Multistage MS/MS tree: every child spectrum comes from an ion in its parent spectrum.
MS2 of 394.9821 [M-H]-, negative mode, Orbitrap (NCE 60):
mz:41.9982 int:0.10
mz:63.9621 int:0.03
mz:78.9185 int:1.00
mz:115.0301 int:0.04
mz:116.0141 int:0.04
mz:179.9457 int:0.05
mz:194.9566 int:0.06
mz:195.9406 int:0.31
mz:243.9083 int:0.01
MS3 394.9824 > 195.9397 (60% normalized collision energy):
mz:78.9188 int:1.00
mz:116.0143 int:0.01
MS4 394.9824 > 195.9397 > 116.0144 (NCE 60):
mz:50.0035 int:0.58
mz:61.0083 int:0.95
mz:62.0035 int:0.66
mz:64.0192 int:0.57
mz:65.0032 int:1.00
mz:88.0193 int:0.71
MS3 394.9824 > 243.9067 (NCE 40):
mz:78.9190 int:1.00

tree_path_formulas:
C14H12BrN4O3S- -(C7H9N3O)-> C7H3BrNO2S-
formula	C14H13BrN4O3S
smiles	Cc1c(CC(=O)NS(=O)(=O)c2cc(Br)cc(C#N)c2)cnn1C
